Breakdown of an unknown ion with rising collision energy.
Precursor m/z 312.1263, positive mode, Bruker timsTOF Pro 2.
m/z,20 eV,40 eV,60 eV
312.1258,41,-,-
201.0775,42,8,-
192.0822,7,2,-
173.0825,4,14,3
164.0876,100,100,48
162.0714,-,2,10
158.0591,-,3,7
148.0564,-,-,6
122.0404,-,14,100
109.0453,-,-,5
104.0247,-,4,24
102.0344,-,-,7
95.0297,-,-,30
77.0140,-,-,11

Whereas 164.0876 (C10H11FN+) is the most intense fragment under gentle conditions, 122.0404 (C7H5FN+) prevails under harsh ones.
1. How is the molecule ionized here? [M+H]+
2. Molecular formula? C16H14FN5O
3. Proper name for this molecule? 5-{[1-(2-fluorophenyl)-2-oxopiperidin-3-yl]amino}pyrazine-2-carbonitrile
4. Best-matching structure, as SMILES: N#Cc1cnc(NC2CCCN(c3ccccc3F)C2=O)cn1
